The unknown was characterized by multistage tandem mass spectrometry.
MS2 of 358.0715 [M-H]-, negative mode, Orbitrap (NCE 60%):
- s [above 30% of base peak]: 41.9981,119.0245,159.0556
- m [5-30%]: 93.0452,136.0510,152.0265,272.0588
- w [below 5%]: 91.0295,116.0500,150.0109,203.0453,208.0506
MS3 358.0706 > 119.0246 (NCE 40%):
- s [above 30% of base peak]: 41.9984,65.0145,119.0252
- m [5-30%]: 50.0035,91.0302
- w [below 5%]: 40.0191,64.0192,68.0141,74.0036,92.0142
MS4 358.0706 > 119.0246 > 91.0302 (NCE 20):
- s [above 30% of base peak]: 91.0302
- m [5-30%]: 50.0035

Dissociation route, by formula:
C16H13ClN5O3- -(C10H10ClN3O2)-> C6H3N2O- -(CO)-> C5H3N2-
Identify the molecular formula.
C16H14ClN5O3
Candidate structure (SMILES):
c1(NC(=O)c2ccc(Cl)c(N3CCNC3=O)c2)ccc(C(N)=O)nc1
Identify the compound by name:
5-[4-chloro-3-(2-oxoimidazolidin-1-yl)benzamido]pyridine-2-carboxamide
